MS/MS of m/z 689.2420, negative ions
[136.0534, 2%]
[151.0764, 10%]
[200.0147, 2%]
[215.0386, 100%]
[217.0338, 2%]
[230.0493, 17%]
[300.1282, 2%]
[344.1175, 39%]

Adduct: [2M-H]-
Formula: C15H23NO6S
Groups: carboxylic acid; methoxy; sulfonamide; benzene ring
Smiles: COc1cc(C)c(S(=O)(=O)NC(C(=O)O)C(C)(C)C)cc1OC
Instrument: Bruker timsTOF Pro 2
Collision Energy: 60 eV
Ccs: 242.9
